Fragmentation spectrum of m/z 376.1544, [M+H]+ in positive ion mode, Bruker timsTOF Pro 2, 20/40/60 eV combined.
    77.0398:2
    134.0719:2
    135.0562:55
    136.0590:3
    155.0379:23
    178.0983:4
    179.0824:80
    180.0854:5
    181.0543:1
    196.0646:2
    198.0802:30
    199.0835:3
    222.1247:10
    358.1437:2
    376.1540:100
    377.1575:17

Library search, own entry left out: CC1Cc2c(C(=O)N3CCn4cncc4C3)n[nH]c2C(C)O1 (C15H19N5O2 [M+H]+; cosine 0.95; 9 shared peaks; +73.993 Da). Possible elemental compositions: C18H22ClN5O2 (+2.5 ppm), C17H22N5O3P (+2.9 ppm), C13H28ClFN3O4P (-5.0 ppm), C14H26N5O3PS (-6.1 ppm); 90 CHNOPSFCl formulas within 10 ppm. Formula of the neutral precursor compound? C18H22ClN5O2. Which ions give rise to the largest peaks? 198.0802 C9H13ClN3+, 179.0824 C9H11N2O2+, 135.0562 C7H7N2O+. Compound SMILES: CC1Cc2c(C(=O)N3CCN(c4ccc(Cl)cn4)CC3)n[nH]c2C(C)O1.
